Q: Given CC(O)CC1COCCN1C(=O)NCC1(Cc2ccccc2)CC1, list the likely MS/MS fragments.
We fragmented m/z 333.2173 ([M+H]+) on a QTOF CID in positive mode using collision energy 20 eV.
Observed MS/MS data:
mz,intensity,formula
86.0602,12,C4H8NO+
130.0504,9,
146.1182,100,C7H16NO2+
162.1282,11,C11H16N+
172.0973,7,C8H14NO3+
333.2179,59,C19H29N2O3+
CCS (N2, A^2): 177.4
